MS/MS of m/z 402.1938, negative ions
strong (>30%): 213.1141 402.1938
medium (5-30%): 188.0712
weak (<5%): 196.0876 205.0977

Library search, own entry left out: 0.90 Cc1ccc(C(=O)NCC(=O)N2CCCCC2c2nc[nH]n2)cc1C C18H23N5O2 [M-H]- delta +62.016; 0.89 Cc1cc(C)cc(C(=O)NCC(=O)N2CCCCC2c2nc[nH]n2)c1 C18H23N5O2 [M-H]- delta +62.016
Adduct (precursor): [M-H]-
Monoisotopic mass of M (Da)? 403.2008
What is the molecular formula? C23H25N5O2
Compound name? 3,5-dimethyl-N-{2-oxo-2-[2-(3-phenyl-1H-1,2,4-triazol-5-yl)pyrrolidin-1-yl]ethyl}benzamide
Resolved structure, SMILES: C1(c2nc(-c3ccccc3)n[nH]2)CCCN1C(=O)CNC(=O)c1cc(C)cc(C)c1
Instrument: Orbitrap ID-X
Energy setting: NCE 20
